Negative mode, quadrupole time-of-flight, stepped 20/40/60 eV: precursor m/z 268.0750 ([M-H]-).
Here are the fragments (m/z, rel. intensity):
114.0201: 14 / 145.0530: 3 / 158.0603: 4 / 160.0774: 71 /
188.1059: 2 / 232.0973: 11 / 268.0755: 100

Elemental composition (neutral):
C13H16ClNO3
Report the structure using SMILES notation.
c1cccc(Cl)c1C(C)(C)C(=O)NC(C)C(=O)O
What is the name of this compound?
(2S)-2-[2-(2-chlorophenyl)-2-methylpropanamido]propanoic acid
